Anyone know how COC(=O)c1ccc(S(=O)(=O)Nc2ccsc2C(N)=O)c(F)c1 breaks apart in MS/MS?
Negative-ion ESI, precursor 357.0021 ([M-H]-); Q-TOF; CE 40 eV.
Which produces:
293.9897	52
250.0334	9
240.0536	5
234.9765	30
230.0279	53
191.0212	40
171.0148	100
153.0356	11
CCS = 187.2
